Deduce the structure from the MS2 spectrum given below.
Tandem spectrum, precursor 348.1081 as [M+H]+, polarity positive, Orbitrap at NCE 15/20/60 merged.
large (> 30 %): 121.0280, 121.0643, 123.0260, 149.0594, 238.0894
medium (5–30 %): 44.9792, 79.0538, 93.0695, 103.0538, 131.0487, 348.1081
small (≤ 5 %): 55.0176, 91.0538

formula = C18H21NO2S2
smiles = CCOc1ccccc1C(=O)N1CCSC(c2cccs2)CC1
